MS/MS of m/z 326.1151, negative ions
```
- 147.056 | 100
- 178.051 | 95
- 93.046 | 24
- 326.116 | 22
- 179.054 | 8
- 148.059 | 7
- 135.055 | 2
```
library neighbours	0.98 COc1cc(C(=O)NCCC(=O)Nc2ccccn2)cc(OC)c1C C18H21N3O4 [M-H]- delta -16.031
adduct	[M-H]-
neutral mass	327.1219
formula	C17H17N3O4
fragments	178.051 C9H8NO3-, 147.056 C8H7N2O-, 93.046 C5H5N2-
smiles	COC(=O)c1cccc(C(=O)NCCC(=O)Nc2ccccn2)c1
name	methyl 3-({2-[(pyridin-2-yl)carbamoyl]ethyl}carbamoyl)benzoate
instrument	Bruker timsTOF Pro 2
collision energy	20 eV
ccs	178.9
